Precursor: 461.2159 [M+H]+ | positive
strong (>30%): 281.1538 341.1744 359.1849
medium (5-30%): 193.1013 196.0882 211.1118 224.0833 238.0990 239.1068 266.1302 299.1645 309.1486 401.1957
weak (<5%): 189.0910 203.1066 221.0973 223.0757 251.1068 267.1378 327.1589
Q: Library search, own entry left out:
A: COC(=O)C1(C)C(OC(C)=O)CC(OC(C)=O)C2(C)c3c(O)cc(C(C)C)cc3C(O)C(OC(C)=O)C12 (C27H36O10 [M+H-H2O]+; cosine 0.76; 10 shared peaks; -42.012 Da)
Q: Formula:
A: C25H32O8
Q: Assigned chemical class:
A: Prenol lipids / Diterpenoids
Q: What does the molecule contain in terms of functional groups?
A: ester, ketone, phenol, methoxy, benzene ring
Q: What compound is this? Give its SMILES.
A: COC(=O)C1(C)CCC(OC(C)=O)C2(C)c3c(O)cc(C(C)C)cc3C(=O)C(OC(C)=O)C12
Q: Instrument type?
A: Orbitrap ID-X
Q: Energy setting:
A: stepped or merged NCE 15/20/60
